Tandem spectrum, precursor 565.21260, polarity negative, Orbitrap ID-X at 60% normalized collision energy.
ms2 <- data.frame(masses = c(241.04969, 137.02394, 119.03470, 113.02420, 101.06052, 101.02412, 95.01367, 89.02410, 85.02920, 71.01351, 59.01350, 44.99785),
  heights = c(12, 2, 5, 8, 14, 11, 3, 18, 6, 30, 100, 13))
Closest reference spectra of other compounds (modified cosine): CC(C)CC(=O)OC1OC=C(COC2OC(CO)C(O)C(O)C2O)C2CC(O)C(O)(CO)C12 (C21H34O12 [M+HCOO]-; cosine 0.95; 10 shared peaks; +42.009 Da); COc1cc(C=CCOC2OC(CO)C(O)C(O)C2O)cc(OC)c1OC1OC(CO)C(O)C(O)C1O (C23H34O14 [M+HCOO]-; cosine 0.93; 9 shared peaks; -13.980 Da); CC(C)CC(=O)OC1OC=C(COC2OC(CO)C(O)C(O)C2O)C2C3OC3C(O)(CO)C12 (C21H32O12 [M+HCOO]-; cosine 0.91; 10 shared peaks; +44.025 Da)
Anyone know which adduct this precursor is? [M+HCOO]-
Formula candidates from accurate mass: C20H33F5N4O4S (+0.2 ppm), C23H36O13 (-2.3 ppm), C20H37ClN8O2S2 (-4.9 ppm); 181 CHNOPSFCl formulas within 5 ppm
Formula: C23H36O13
Diagnostic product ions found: 113.02420 = hexuronic-acid or hexose ring fragment, 59.01350 = acetate or sugar cross-ring ion
Q: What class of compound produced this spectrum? Prenol lipids / Terpene glycosides
Predicted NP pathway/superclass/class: Terpenoids; Monoterpenoids
Assigned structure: CC(=O)OCC1(O)C(O)CC2C(COC3OC(CO)C(O)C(O)C3O)=COC(OC(=O)CC(C)C)C21
Where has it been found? Viburnum suspensum
